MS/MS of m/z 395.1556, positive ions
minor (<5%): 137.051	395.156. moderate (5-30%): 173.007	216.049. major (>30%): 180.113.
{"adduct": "[M+H]+", "neutral_mass": "394.1475", "formula": "C18H23FN4O3S", "fragments": "216.049 C9H11FNO2S+; 180.113 C9H14N3O+; 173.007 C7H6FO2S+", "smiles": "Cc1cc(S(=O)(=O)NCCOc2cc(N3CCCCC3)ncn2)ccc1F", "instrument": "Orbitrap ID-X", "collision_energy": "NCE 30%"}
